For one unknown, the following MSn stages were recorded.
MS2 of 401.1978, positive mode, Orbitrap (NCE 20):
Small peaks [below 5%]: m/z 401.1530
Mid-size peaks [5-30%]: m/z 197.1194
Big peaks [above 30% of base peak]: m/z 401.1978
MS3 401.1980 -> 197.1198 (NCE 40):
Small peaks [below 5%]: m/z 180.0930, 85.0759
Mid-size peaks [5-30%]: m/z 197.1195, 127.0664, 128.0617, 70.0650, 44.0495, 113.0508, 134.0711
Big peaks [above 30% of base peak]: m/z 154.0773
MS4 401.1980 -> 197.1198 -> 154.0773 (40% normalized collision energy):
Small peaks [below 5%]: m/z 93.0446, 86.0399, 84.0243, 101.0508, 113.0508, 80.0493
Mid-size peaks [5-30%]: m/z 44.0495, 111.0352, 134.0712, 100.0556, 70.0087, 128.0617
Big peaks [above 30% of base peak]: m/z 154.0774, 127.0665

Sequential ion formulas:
C21H26FN4O3+ -(C12H12O3)-> C9H14FN4+ -(C2H5N)-> C7H9FN3+
Q: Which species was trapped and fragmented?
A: [M+H]+
Q: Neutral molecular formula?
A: C21H25FN4O3
Q: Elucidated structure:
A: Cc1ncnc(N2CCN(C(=O)COc3cccc4c3OC(C)(C)C4)CC2)c1F
